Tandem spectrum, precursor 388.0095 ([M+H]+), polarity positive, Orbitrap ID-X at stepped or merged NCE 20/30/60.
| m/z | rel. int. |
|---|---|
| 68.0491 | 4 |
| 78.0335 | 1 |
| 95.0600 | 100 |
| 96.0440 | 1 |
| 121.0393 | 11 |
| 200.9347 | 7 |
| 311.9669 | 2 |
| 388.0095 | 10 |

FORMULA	C17H11BrFN3O2
CLASS	Organic oxygen compounds > Organooxygen compounds > Carbonyl compounds
SMILES	O=C(Nc1cccnc1)c1cc(C(=O)c2c(F)cccc2Br)c[nH]1
NAME	ERK5-IN-2
